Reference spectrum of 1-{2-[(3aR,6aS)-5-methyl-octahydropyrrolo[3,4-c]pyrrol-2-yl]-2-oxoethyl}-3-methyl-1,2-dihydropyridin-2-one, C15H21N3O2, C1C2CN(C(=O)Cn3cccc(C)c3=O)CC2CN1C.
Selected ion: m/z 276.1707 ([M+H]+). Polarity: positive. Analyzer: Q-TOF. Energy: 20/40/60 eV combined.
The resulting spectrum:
92.051  540 C6H6N+ / 94.066  145 C6H8N+ / 122.061  551 C7H8NO+ / 125.108  54 C7H13N2+ / 127.124  611 C7H15N2+ / 150.056  1000 C8H8NO2+ / 276.172  680 C15H22N3O2+
Collision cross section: 158.3
